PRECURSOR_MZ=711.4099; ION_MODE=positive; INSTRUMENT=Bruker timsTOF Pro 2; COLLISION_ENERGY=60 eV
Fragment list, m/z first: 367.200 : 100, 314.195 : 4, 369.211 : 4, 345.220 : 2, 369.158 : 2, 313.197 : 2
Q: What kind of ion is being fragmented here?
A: [2M+Na]+
Q: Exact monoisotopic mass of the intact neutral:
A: 344.2100
Q: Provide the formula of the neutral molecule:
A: C20H28N2O3
Q: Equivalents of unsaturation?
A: 8
